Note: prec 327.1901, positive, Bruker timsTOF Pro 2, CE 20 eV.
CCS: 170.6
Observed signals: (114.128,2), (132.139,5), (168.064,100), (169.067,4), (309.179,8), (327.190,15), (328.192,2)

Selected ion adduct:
[M+H]+
Which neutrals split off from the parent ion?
H2O (water) to 309.179
Predicted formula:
C14H25F3N2O3
Report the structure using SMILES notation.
CC(C)(C)CC(CO)NC(=O)C1COCCN1CC(F)(F)F
